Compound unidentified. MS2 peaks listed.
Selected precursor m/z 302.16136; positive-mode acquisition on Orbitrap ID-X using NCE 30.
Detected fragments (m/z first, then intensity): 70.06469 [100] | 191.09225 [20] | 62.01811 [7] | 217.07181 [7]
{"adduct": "[M+H]+", "formula": "C15H19N5O2", "smiles": "C1CCC(NC(=O)N2CCC(Oc3nccnc3C#N)C2)C1"}
